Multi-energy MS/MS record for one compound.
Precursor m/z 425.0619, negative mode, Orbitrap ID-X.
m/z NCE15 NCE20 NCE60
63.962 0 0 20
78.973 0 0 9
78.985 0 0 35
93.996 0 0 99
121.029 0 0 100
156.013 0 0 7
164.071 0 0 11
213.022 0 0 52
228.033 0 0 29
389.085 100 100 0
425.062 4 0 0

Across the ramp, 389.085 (C15H21N2O6S2-) is the base peak at the low end and 121.029 (C7H5O2-) at the high end.
Adduct	[M+Cl]-
Fragments	389.085 C15H21N2O6S2-; 228.033 C9H10NO4S-; 121.029 C7H5O2-; 93.996 CH4NO2S-; 78.985 CH3O2S-; 63.962 O2S-
Formula	C15H22N2O6S2
Smiles	C1C(NS(C)(=O)=O)CCCN1S(=O)(=O)c1cccc(C(=O)OCC)c1
